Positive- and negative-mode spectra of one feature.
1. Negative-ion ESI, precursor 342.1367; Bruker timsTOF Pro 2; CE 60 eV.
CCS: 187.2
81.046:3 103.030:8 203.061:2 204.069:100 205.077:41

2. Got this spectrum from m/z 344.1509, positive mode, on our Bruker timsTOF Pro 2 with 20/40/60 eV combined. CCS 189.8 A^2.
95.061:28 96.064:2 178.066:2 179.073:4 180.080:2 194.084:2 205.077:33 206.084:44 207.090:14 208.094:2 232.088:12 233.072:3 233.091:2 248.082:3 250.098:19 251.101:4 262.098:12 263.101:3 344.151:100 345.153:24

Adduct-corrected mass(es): 343.1440 from 342.1367 as [M-H]-, 343.1436 from 344.1509 as [M+H]+.
{"formula": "C20H17N5O", "fragments": "from the [M+H]+ precursor, 262.098 C16H12N3O+, 250.098 C15H12N3O+, 206.084 C14H10N2+, 205.077 C14H9N2+, 95.061 C5H7N2+", "smiles": "Cn1nccc1CNC(=O)c1cc(-c2ccncc2)nc2ccccc12"}
